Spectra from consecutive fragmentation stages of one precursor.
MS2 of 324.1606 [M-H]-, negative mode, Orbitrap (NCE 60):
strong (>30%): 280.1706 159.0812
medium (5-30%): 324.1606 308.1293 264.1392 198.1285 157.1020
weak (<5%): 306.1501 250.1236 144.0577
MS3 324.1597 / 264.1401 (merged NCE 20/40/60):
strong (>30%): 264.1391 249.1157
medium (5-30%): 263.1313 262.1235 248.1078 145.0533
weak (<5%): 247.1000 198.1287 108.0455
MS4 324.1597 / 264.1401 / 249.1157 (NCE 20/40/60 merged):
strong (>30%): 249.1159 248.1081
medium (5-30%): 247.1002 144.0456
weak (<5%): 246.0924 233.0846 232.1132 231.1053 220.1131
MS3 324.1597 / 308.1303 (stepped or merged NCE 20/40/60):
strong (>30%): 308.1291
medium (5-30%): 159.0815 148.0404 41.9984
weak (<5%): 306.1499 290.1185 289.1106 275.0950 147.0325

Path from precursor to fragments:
C20H22NO3-, minus C2H4O2 gives C18H18NO-, minus CH3 gives C17H15NO-
C20H22NO3-, minus CH4 gives C19H18NO3-
Predicted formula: C20H23NO3. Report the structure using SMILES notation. Cc1cc(C)c(-c2c(O)[nH]c3c(c2=O)C(=O)CC(C)(C)C3)c(C)c1.
